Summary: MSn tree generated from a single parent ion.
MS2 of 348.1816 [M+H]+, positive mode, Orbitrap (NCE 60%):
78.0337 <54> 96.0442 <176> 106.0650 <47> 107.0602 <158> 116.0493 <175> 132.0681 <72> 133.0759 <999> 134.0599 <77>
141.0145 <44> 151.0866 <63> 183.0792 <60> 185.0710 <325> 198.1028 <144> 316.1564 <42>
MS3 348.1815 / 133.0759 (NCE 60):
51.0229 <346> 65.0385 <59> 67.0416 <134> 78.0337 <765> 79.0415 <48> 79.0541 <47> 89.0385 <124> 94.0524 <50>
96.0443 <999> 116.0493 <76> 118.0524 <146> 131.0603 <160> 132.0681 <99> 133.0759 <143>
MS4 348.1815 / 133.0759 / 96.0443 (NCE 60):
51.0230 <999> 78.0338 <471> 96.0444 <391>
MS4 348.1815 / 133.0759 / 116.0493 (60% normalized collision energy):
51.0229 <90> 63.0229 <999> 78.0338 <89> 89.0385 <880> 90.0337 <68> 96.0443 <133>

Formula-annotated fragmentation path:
C20H22N5O+, minus C12H13N3O gives C8H9N2+, minus H3N gives C8H6N+
1. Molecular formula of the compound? C20H21N5O
2. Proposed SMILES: c1cccc(N2CC(N(C)C(=O)c3cc(-c4ccccc4)nn3C)C2)n1
